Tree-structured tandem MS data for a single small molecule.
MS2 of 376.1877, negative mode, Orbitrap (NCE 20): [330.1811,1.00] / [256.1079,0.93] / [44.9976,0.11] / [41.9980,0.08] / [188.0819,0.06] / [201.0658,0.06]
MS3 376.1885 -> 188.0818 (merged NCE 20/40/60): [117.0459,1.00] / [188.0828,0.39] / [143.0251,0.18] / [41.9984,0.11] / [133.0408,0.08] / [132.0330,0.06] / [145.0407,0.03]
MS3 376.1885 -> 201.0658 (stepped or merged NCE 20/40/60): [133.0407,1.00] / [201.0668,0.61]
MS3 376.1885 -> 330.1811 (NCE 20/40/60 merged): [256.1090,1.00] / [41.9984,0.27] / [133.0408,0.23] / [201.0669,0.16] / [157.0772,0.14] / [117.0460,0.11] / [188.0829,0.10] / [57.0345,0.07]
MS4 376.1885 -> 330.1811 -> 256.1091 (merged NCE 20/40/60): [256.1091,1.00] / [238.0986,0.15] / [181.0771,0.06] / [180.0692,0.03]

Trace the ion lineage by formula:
C19H26N3O5- -(C9H16O4)-> C10H10N3O-
C19H26N3O5- -(C8H17NO3)-> C11H9N2O2-
C19H26N3O5- -(CH2O2)-> C18H24N3O3- -(C4H10O)-> C14H14N3O2-
Q: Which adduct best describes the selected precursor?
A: [M+HCOO]-
Q: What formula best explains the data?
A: C18H25N3O3
Q: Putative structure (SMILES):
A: CC(C)(C)OC(=O)N1CC(Nc2ccccc2NC(=O)C2CC2)C1
